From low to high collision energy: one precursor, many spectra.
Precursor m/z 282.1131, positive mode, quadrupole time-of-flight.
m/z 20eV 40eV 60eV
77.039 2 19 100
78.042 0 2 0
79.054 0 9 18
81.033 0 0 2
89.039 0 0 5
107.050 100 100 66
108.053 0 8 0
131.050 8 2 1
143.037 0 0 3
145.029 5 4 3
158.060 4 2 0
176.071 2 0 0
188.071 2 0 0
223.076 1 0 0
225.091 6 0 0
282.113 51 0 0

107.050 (C7H7O+) is most intense at low collision energy but is overtaken by 77.039 (C6H5+) at high collision energy.
- Ionized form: [M+H]+
- What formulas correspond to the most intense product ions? 107.050 C7H7O+, 79.054 C6H7+, 77.039 C6H5+
- What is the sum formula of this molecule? C17H15NO3
- Which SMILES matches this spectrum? c1c(C(=O)N(C)Cc2cccc(O)c2)oc2ccccc12
- Putative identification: N-[(3-hydroxyphenyl)methyl]-N-methyl-1-benzofuran-2-carboxamide
